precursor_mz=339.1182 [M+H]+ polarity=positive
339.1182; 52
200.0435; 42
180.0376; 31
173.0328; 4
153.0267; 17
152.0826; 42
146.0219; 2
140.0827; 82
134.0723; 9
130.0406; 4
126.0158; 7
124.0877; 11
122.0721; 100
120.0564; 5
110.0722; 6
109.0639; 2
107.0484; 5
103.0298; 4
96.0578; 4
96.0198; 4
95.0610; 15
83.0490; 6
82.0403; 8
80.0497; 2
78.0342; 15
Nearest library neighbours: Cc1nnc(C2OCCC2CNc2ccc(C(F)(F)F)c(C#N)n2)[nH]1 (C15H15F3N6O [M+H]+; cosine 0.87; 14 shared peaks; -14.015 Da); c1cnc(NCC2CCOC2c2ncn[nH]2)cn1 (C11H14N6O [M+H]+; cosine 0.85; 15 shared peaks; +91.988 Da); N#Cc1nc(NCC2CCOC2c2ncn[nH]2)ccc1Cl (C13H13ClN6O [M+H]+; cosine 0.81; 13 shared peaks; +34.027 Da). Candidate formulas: C8H21ClF2N6O2S (+1.8 ppm), C14H13F3N6O (+1.9 ppm), C15H21ClF2O4 (+3.8 ppm), C12H19FN2O8 (-4.8 ppm), C11H20ClFN6OS (+5.1 ppm); 80 CHNOPSFCl formulas within 10 ppm. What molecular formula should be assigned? C14H13F3N6O. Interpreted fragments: 200.0435 C8H5F3N3+, 152.0826 C7H10N3O+, 140.0827 C6H10N3O+. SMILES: N#Cc1ccc(C(F)(F)F)nc1NCC1CCOC1c1ncn[nH]1. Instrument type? Bruker timsTOF Pro 2. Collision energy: stepped 20/40/60 eV. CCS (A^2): 169.3.
